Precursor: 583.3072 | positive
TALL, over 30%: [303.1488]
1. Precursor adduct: [2M+Na]+
2. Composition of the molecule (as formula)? C15H21FN2O2
3. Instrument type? Bruker timsTOF Pro 2
4. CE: 20 eV
5. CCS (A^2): 236.0
